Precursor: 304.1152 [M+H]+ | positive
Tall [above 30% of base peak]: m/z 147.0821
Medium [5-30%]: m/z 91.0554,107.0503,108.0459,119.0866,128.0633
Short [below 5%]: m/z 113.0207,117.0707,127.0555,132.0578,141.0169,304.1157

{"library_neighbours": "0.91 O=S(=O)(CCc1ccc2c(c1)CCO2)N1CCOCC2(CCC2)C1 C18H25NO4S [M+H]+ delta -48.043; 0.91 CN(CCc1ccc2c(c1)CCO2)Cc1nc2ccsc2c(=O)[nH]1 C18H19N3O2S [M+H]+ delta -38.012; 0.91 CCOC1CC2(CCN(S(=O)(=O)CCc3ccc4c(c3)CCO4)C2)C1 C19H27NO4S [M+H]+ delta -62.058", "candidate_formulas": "C9H22NO8P (-1.3 ppm), C17H15F2NO2 (+2.8 ppm), C7H22ClN7S2 (+4.2 ppm), C11H17F4NO4 (-4.8 ppm), C12H13F4N5 (-9.2 ppm); 40 CHNOPSFCl formulas within 10 ppm", "formula": "C17H15F2NO2", "precursor_ion": "C17H16F2NO2+", "groups": "amide, benzene ring, aryl fluoride", "smiles": "O=C(NCCc1ccc2c(c1)CCO2)c1cccc(F)c1F", "instrument": "Bruker timsTOF Pro 2", "collision_energy": "stepped 20/40/60 eV", "ccs": "165.5"}
